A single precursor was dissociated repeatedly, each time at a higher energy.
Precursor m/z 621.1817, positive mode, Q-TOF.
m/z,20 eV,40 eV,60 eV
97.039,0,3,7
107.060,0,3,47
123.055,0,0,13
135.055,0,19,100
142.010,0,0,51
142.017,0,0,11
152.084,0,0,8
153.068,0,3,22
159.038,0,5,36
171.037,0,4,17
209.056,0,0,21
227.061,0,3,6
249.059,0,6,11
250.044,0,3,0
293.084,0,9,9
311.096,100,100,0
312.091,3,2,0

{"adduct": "[2M+H]+", "fragments": "249.059 C11H7F2N4O+; 142.010 C6H2F2NO+; 135.055 C7H7N2O+; 123.055 C6H7N2O+; 107.060 C6H7N2+", "formula": "C13H12F2N4O3", "smiles": "O=C(NC1COCC1Oc1cn[nH]c1)c1ncc(F)cc1F"}
